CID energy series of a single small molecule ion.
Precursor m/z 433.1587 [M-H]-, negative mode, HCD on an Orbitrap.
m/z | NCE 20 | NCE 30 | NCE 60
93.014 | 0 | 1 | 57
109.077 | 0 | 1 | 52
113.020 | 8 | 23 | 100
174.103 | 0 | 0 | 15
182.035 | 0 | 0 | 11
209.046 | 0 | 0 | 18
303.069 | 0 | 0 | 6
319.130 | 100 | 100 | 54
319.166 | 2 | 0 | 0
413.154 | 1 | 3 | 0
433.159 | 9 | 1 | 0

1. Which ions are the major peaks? 209.046 C11H5N4O-; 113.020 C6H3F2-; 109.077 C6H9N2-; 93.014 C6H2F-
2. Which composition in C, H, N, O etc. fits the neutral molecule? C23H20F2N6O
3. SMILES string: Cc1nn(-c2ccc(Nc3ccc(NC(=O)c4c(F)cccc4F)cc3)nn2)c(C)c1C
